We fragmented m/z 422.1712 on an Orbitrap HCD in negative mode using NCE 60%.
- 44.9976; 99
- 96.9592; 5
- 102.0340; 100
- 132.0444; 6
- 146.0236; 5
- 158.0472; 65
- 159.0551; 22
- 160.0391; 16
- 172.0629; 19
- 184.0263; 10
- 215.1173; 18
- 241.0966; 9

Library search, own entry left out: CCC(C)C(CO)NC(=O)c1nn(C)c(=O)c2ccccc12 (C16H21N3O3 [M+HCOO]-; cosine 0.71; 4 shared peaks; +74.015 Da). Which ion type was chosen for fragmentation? [M+HCOO]-. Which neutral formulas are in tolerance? C17H32ClN3S2 (+1.0 ppm), C22H23N3O3 (-2.5 ppm), C14H30ClF2N3O2S (+3.9 ppm); 34 CHNOPSFCl formulas within 5 ppm. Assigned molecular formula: C22H23N3O3. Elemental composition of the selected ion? C23H24N3O5-. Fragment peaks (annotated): 241.0966 C14H13N2O2-, 215.1173 C13H15N2O-, 160.0391 C9H6NO2-, 159.0551 C9H7N2O-, 132.0444 C8H6NO-. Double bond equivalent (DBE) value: 13. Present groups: amide, ketone, benzene ring. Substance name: EiM08-38448. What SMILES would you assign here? O=C(CNC(=O)Cc1nn(CC(C)C)c(=O)c2ccccc12)c1ccccc1.
